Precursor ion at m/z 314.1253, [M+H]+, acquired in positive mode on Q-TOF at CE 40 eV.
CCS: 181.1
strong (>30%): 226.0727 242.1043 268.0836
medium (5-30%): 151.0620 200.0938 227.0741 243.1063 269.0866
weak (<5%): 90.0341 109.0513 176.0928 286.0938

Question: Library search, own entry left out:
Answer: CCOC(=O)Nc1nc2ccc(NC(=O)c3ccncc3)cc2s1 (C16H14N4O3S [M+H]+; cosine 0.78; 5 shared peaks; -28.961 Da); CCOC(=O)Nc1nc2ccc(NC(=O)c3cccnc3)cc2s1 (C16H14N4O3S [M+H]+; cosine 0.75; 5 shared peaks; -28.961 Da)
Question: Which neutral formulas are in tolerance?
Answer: C15H15N5O3 (+1.7 ppm), C15H23NO2S2 (+3.2 ppm), C10H15F4N5O2 (+5.9 ppm); 37 CHNOPSFCl formulas within 10 ppm
Question: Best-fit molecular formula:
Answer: C15H15N5O3
Question: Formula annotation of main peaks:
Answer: 268.0836 C13H10N5O2+, 242.1043 C12H12N5O+, 226.0727 C11H8N5O+, 200.0938 C10H10N5+, 151.0620 C6H7N4O+
Question: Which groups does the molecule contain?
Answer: carbamate, benzene ring, pyrimidine
Question: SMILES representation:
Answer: CCOC(=O)Nc1ccc(Oc2cc(C)nc3ncnn23)cc1
